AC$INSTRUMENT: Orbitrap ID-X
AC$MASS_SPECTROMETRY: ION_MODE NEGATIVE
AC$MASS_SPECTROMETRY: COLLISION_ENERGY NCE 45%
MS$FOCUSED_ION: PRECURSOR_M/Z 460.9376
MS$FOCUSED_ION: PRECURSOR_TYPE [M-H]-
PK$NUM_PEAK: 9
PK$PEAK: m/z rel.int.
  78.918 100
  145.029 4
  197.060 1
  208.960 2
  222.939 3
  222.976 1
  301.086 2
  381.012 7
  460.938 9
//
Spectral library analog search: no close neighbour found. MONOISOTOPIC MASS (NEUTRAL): 461.9466. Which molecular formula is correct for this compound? C20H16Br2O3. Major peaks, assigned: 381.012 C20H14BrO3-, 222.939 C9H4BrO2-, 145.029 C9H5O2-, 78.918 Br-. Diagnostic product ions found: 78.918 = bromide. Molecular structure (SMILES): O=C1C(=Cc2ccc(O)c(Br)c2)CCCC1=Cc1ccc(O)c(Br)c1. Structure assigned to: Histone Acetyltransferase Inhibitor II.
